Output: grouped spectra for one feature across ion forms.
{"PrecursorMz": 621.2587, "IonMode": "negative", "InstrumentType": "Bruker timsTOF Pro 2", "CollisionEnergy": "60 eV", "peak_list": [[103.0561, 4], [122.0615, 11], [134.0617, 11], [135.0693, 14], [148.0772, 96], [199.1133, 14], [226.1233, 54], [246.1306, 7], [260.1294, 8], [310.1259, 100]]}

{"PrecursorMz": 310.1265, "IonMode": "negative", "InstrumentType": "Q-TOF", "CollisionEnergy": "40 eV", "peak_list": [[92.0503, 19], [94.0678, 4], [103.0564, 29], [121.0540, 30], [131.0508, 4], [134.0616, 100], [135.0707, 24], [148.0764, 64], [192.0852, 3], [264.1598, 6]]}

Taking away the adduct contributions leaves 311.1330 from 621.2587 as [2M-H]-; 311.1338 from 310.1265 as [M-H]-.
Formula	C16H19F2NO3
Fragments	from the [2M-H]- precursor, 310.1259 C16H18F2NO3-, 226.1233 C15H16NO-, 199.1133 C14H15O-, 148.0772 C9H10NO-, 135.0693 C8H9NO-
Smiles	CC1(C)C(CNC(=O)CCc2ccc(C(=O)O)cc2)C1(F)F
